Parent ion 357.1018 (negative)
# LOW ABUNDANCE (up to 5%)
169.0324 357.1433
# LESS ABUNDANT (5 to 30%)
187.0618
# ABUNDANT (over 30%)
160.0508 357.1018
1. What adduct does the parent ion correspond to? [M-H]-
2. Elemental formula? C17H18N4O3S
3. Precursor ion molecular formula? C17H17N4O3S-
4. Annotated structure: CCc1ccccc1S(=O)(=O)N1CCc2nc3cc[nH]n3c(=O)c2C1
5. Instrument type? Orbitrap ID-X
6. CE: NCE 20
